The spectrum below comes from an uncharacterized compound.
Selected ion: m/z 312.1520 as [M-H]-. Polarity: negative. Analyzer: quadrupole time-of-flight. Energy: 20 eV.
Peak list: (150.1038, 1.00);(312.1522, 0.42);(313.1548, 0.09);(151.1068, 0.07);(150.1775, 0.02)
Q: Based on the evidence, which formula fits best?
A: C18H20FN3O
Q: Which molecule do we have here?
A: 1-(5-fluoro-2,3-dihydro-1H-indene-1-carbonyl)-4-(1H-imidazol-2-yl)piperidine
Q: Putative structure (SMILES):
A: O=C(C1CCc2cc(F)ccc21)N1CCC(c2ncc[nH]2)CC1
